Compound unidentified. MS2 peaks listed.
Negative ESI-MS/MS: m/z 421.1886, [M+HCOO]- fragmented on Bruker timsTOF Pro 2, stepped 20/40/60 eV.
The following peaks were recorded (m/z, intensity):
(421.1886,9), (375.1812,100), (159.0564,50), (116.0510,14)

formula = C22H24N4O2
smiles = NC(=O)c1cn(CC(=O)N2CCCCCC2c2ccncc2)c2ccccc12
